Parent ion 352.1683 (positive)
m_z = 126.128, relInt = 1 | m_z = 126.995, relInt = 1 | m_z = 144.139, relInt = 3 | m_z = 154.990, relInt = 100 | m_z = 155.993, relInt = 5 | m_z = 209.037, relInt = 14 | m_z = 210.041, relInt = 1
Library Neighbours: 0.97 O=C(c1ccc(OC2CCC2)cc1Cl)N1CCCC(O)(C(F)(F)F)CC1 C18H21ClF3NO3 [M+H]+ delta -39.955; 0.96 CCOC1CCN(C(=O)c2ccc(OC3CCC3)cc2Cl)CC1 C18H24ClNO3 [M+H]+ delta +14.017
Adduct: [M+H]+
Neutral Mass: 351.1601
Candidate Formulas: C19H26ClNO3 (+2.6 ppm), C14H24ClF2N5O (-7.7 ppm), C8H21F4N9S (+9.5 ppm); 51 CHNOPSFCl formulas within 10 ppm
Formula: C19H26ClNO3
Fragments: 209.037 C11H10ClO2+; 154.990 C7H4ClO2+; 144.139 C8H18NO+
Smiles: CCCC1(CO)CCN(C(=O)c2ccc(OC3CCC3)cc2Cl)C1
Instrument: Bruker timsTOF Pro 2
Collision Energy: 40 eV
Ccs: 188.7
